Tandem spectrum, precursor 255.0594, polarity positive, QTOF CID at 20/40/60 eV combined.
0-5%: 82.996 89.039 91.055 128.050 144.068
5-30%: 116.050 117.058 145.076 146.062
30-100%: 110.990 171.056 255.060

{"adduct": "[M+H]+", "precursor_ion": "C14H11N2OS+", "fragments": "171.056 C10H7N2O+, 145.076 C9H9N2+, 110.990 C5H3OS+", "formula": "C14H10N2OS", "rdbe": "11", "smiles": "c1cccc2cc(NC(=O)c3cccs3)cnc12"}
